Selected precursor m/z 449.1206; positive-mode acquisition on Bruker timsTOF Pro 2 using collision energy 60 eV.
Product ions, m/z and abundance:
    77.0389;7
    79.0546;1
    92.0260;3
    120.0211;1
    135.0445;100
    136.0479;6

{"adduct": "[M+H]+", "candidate_formulas": "C21H24N2O5S2 (+1.5 ppm), C22H12N10O2 (-2.6 ppm), C20H16F4N6S (+8.9 ppm); 322 CHNOPSFCl formulas within 10 ppm", "formula": "C21H24N2O5S2", "groups": "amide, sulfone, methoxy, benzene ring, thiophene", "smiles": "COc1ccccc1C(=O)Nc1sc2c(c1C(=O)NC1CCS(=O)(=O)C1)CCCC2", "name": "N-(1,1-dioxo-1lambda6-thiolan-3-yl)-2-(2-methoxybenzamido)-4,5,6,7-tetrahydro-1-benzothiophene-3-carboxamide"}
